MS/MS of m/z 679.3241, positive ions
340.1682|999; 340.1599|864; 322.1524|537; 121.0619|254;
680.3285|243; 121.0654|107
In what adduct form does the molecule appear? [2M+H]+
Computed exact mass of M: 339.1583
Proposed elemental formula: C19H21N3O3
Assigned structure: O=C(CC1=CCCCC1)NCc1cccc(-n2ccc(C(=O)O)n2)c1
State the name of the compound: 1-(3-{[2-(cyclohex-1-en-1-yl)acetamido]methyl}phenyl)-1H-pyrazole-3-carboxylic acid
MS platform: Bruker timsTOF Pro 2
Which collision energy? stepped 20/40/60 eV
CCS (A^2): 246.1
